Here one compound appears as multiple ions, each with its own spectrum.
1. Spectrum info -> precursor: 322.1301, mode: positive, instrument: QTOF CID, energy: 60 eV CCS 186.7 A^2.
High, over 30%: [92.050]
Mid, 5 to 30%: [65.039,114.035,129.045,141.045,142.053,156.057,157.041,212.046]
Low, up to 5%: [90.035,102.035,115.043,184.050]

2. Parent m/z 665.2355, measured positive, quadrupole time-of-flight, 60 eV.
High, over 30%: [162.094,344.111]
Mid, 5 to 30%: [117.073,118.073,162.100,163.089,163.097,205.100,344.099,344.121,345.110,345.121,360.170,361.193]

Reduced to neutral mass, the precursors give 321.1228 from 322.1301 as [M+H]+, 321.1231 from 665.2355 as [2M+Na]+.
- Which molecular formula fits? C17H15N5O2
- Main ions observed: from the [2M+Na]+ precursor, 344.111 C17H15N5NaO2+
- Elucidated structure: Cc1cccc(C(=O)Nc2ccc(-n3ccc(C(N)=O)n3)cc2)n1
